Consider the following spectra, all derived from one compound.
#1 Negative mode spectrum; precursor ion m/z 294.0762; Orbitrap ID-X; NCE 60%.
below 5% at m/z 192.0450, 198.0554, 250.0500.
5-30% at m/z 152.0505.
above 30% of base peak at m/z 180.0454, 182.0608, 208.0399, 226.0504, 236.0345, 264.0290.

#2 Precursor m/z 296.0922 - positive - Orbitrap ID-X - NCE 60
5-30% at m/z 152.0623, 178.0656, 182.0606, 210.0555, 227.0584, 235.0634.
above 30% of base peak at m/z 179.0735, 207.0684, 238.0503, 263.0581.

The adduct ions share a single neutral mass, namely 295.0835 from 294.0762 as [M-H]-; 295.0849 from 296.0922 as [M+H]+.
Based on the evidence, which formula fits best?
C17H13NO4
Major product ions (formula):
from the [M-H]- precursor, 264.0290 C15H6NO4-; 236.0345 C14H6NO3-
What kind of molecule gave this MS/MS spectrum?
Alkaloids and derivatives / Aristolactams
Biosynthetic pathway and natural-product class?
Alkaloids > Tyrosine alkaloids
Give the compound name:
Piperolactam D
Proposed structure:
COc1c(OC)c(O)c2c3c(cc4ccccc42)NC(=O)c13
